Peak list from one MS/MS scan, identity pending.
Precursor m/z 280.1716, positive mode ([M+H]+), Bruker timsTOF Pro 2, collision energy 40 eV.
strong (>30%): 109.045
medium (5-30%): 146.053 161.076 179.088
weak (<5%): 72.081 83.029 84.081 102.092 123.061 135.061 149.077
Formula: C16H22FNO2
Smiles: CC(CC(=O)N1CC(C(C)O)C1)Cc1cccc(F)c1
